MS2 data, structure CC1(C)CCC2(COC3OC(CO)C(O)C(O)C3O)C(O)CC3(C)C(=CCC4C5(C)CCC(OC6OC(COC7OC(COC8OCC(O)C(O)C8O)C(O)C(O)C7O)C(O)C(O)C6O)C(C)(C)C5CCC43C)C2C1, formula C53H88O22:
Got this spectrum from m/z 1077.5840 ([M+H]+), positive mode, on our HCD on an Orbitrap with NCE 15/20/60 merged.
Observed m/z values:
441.3701; 28 | 423.3627; 87 | 405.3510; 50 | 325.1134; 100 | 295.1031; 81 | 259.0822; 28 | 163.0602; 40 | 145.0497; 67 | 97.0283; 32 | 85.0282; 52
